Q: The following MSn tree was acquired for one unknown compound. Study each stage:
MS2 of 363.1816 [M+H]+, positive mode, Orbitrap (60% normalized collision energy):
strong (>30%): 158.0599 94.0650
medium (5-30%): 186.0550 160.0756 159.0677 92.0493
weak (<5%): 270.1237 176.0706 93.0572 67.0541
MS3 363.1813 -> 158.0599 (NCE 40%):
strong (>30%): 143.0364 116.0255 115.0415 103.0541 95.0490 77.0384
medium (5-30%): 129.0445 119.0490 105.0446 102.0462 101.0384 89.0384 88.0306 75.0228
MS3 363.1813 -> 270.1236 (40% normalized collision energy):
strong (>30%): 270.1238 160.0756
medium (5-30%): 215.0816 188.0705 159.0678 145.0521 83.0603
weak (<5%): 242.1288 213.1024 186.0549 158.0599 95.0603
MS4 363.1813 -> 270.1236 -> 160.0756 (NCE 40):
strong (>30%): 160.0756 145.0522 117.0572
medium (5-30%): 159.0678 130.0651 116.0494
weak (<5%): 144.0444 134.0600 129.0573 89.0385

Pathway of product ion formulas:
C21H23N4O2+ -(C11H15N3O)-> C10H8NO+
C21H23N4O2+ -(C6H7N)-> C15H16N3O2+ -(C5H6N2O)-> C10H10NO+
From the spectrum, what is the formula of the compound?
C21H22N4O2
Please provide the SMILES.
COc1ccc2nccc(C(=O)N3CCN(Cc4cccnc4)CC3)c2c1
